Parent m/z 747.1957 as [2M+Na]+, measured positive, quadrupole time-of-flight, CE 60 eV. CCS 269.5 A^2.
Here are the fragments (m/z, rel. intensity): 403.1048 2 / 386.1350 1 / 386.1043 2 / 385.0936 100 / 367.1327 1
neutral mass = 362.1024
formula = C14H17F3N4O2S
precursor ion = C28H34F6N8NaO4S2+
